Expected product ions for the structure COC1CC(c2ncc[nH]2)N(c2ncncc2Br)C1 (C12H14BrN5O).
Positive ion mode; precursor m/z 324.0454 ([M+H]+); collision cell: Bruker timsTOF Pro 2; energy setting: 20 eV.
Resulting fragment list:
119.061	100
151.087	6
229.992	17
256.009	3
292.019	7
324.045	18
